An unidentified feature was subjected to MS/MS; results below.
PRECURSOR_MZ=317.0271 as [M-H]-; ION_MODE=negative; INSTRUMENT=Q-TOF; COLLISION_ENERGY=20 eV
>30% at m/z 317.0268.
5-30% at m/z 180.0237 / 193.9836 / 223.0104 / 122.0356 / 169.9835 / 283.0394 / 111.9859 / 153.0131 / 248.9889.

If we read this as [M-H]-, the neutral should be 317.0271 + 1.0073 = 318.0344 Da.
Accurate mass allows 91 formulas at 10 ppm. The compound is C14H11ClN4OS (+0.5 ppm, 11 rings plus double bonds).
Main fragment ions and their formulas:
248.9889 C11H6ClN2OS-, loss of C3H4N2
223.0104 C10H8ClN2S-, loss of C4H2N2O
193.9836 C9H5ClNS-, loss of C5H5N3O
122.0356 C5H4N3O-, loss of C9H6ClNS
Taken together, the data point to N-{[2-(4-chlorophenyl)-1,3-thiazol-5-yl]methyl}-1H-pyrazole-3-carboxamide (C14H11ClN4OS; O=C(NCc1cnc(-c2ccc(Cl)cc2)s1)c1cc[nH]n1).
